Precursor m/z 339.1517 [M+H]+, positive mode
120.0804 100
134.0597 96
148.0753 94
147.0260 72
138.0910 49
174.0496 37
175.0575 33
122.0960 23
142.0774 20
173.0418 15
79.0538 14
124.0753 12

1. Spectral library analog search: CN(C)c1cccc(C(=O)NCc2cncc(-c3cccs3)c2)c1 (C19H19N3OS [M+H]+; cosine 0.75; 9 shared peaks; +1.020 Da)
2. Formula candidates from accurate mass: C17H20F2N2O3 (+0.7 ppm), C20H22N2OS (-2.5 ppm), C15H25F2O4P (-4.2 ppm); 28 CHNOPSFCl formulas within 5 ppm
3. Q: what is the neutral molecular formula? C20H22N2OS
4. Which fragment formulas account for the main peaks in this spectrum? 148.0753 C9H10NO+; 134.0597 C8H8NO+; 120.0804 C8H10N+
5. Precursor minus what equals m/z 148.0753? C11H13NS
6. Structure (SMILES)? c1ccc2c(CC(C)NC(=O)c3cccc(N(C)C)c3)csc2c1
7. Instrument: Orbitrap ID-X
8. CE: NCE 60%
